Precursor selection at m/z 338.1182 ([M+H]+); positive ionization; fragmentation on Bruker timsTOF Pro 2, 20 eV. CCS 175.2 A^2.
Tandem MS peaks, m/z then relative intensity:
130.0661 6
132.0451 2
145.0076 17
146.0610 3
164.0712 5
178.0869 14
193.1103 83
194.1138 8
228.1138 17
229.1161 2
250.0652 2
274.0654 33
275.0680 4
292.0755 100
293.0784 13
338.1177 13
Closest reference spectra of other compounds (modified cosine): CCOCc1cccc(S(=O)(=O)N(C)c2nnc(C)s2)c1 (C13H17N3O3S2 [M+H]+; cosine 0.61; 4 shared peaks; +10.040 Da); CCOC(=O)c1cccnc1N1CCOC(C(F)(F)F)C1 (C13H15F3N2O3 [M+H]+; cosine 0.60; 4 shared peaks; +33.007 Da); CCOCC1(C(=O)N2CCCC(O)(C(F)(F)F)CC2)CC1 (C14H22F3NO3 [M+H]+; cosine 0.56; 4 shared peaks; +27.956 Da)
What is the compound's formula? C15H19N3O4S
What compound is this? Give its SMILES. CCOC(=O)c1ccccc1N(CC)S(=O)(=O)c1cn(C)cn1
